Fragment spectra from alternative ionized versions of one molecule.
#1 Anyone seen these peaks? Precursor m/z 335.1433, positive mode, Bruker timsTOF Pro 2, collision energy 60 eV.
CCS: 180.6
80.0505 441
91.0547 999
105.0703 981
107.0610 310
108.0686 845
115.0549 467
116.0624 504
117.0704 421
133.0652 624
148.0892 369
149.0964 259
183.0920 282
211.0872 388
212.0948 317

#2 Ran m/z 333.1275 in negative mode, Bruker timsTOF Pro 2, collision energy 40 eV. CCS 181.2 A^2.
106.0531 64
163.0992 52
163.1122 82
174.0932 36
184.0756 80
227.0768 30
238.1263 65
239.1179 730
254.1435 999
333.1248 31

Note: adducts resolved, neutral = 334.1360 from 335.1433 as [M+H]+, 334.1348 from 333.1275 as [M-H]-.
1. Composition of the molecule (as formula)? C17H22N2O3S
2. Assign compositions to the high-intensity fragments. from the [M+H]+ precursor, 117.0704 C9H9+, 108.0686 C6H8N2+, 105.0703 C8H9+, 91.0547 C7H7+, 80.0505 C5H6N+
3. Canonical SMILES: COc1cc(C)c(S(=O)(=O)Nc2ncccc2C)cc1C(C)C
4. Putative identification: 4-methoxy-2-methyl-N-(3-methylpyridin-2-yl)-5-(propan-2-yl)benzene-1-sulfonamide
